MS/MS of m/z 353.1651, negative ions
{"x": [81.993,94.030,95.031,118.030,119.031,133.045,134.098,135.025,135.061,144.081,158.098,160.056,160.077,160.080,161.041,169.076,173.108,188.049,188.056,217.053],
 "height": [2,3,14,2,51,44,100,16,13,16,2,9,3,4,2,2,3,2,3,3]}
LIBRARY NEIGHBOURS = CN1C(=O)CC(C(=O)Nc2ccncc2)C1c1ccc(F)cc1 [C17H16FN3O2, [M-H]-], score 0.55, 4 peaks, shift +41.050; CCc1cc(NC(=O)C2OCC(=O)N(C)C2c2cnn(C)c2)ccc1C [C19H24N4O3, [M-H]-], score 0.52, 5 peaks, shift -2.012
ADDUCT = [M-H]-
FORMULA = C21H23FN2O2
GROUPS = amide; benzene ring; aryl fluoride
SMILES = Cc1cc(C)c(NC(=O)CNC(=O)C2(c3ccc(F)cc3)CC2)c(C)c1
NAME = 2-{[1-(4-fluorophenyl)cyclopropyl]formamido}-N-(2,4,6-trimethylphenyl)acetamide
INSTRUMENT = Bruker timsTOF Pro 2
COLLISION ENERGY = 60 eV
CCS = 189.2
